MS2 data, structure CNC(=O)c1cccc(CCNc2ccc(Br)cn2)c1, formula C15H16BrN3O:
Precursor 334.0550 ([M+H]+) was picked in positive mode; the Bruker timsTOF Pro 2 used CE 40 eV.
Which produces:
[103.055, 0.30] = C8H7+, [105.070, 0.04] = C8H9+, [131.050, 1.00] = C9H7O+, [162.092, 0.07] = C10H12NO+, [275.018, 0.05] = C13H12BrN2+, [303.014, 0.06] = C14H12BrN2O+.
